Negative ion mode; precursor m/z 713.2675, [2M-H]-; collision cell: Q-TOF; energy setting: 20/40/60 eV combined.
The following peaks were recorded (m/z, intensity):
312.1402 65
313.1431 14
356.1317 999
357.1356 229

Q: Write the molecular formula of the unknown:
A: C20H20FNO4
Q: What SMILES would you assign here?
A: CC1CC(C(=O)NC(c2ccccc2)c2cccc(F)c2)OC1C(=O)O
Q: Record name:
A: rac-(2R,3R,5R)-5-{[(3-fluorophenyl)(phenyl)methyl]carbamoyl}-3-methyloxolane-2-carboxylic acid
